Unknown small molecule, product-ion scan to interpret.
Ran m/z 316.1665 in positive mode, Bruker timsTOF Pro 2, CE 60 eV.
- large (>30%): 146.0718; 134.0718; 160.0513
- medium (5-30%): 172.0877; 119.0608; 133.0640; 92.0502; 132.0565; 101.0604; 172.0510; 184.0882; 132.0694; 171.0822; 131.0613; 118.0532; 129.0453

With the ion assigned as [M+H]+, the free molecule has mass 316.1665 - 1.0073 = 315.1592.
34 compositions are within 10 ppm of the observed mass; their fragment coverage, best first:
C17H21N3O3 +3.0 ppm, 100%
C15H18FN7 -4.9 ppm, 78%
C10H18FN9O2 +7.9 ppm, 73%
With C17H21N3O3, the peak at m/z 160.0513 becomes C8H6N3O+; with C15H18FN7 it stays unassigned.
Note: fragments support C17H21N3O3 best. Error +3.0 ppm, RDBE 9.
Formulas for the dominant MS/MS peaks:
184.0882 C11H10N3+, loss of C6H12O3
172.0877 C10H10N3+, loss of C7H12O3
172.0510 C9H6N3O+, loss of C8H16O2
160.0513 C8H6N3O+, loss of C9H16O2
146.0718 C8H8N3+, loss of C9H14O3
134.0718 C7H8N3+, loss of C10H14O3
132.0565 C7H6N3+, loss of C10H16O3
119.0608 C7H7N2+, loss of C10H15NO3
101.0604 C5H9O2+, loss of C12H13N3O
Substructures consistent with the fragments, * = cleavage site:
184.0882 *Nc1nc2ccccc2n1CC1CC1
172.0510 *Cn1c(NC(*)=O)nc2ccccc21
160.0513 *C(=O)Nc1nc2ccccc2n1*
146.0718 *Cn1c(N*)nc2ccccc21
The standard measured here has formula C17H21N3O3 and structure CC1OCCOC1C(=O)Nc1nc2ccccc2n1CC1CC1.
